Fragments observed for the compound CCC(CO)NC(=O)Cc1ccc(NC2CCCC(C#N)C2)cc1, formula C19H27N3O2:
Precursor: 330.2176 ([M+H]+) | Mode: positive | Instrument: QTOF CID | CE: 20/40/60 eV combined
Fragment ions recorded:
>30%: 156.081	86.096 | 5-30%: 213.139	173.108	328.202	217.098	330.217	128.107	106.065 | <5%: 90.091	69.069	146.061	155.073
